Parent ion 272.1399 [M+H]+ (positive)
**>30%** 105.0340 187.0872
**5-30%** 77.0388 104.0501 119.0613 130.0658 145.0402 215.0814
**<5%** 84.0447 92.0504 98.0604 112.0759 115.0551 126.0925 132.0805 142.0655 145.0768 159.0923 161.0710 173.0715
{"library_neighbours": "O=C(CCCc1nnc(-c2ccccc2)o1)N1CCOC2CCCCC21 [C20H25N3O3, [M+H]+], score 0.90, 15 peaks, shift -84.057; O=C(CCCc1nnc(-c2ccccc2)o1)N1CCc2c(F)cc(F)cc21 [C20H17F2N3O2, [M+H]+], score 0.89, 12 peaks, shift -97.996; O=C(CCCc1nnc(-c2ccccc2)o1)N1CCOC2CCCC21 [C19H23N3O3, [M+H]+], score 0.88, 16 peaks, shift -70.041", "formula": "C15H17N3O2", "precursor_ion": "C15H18N3O2+", "fragments": "215.0814 C12H11N2O2+, 187.0872 C11H11N2O+, 145.0402 C8H5N2O+, 119.0613 C7H7N2+, 77.0388 C6H5+", "diagnostic_ions": "77.0388 = phenyl", "groups": "amide; benzene ring", "name": "1-(azetidin-1-yl)-4-(5-phenyl-1,3,4-oxadiazol-2-yl)butan-1-one", "smiles": "O=C(CCCc1nnc(-c2ccccc2)o1)N1CCC1", "instrument": "Bruker timsTOF Pro 2", "collision_energy": "40 eV", "ccs": "165.1"}
